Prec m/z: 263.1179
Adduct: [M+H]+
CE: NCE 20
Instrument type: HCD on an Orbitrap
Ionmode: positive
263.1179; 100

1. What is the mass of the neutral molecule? 262.1106
2. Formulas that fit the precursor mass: C17H14N2O (0.0 ppm), C9H18N4O3S (+2.5 ppm), C14H15FN2O2 (-4.3 ppm); 7 CHNOPSFCl formulas within 5 ppm
3. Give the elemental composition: C17H14N2O
4. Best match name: N-benzylquinoline-6-carboxamide
5. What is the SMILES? O=C(NCc1ccccc1)c1ccc2ncccc2c1
